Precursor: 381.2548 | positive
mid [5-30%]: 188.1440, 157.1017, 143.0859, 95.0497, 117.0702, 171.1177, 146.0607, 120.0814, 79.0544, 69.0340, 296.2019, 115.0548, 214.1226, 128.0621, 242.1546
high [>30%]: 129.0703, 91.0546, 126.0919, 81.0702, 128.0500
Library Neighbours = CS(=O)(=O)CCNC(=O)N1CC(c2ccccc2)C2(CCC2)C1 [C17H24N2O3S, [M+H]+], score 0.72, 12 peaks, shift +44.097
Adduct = [M+H]+
Formula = C24H32N2O2
Groups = amide, benzene ring, pyrrolidine
Smiles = O=C(C1CCC(NC(=O)C2CC2)CC1)N1CC(c2ccccc2)C2CCCC21
Instrument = Bruker timsTOF Pro 2
Collision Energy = 60 eV
Ccs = 199.1
